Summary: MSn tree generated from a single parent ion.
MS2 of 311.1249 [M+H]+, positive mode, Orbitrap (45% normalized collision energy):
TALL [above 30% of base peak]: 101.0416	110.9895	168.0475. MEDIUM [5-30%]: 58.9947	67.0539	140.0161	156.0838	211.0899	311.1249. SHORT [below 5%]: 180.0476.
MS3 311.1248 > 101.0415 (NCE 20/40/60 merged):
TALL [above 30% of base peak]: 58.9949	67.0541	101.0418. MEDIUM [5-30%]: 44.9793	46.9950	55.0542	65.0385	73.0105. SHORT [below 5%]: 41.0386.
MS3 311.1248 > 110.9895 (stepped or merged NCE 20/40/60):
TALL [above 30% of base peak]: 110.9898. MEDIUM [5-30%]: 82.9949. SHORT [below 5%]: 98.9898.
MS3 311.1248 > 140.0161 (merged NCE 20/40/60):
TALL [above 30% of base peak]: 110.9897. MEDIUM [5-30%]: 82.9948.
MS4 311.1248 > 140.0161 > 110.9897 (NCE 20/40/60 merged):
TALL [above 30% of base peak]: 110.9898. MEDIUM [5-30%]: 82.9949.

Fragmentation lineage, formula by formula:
C15H23N2OS2+ -(C10H14N2OS)-> C5H9S+
C15H23N2OS2+ -(C10H20N2S)-> C5H3OS+
C15H23N2OS2+ -(C9H17NS)-> C6H6NOS+ -(CH3N)-> C5H3OS+
Question: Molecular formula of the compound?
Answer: C15H22N2OS2
Question: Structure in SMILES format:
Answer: O=C(c1cccs1)N1CCCN(C2CCSCC2)CC1
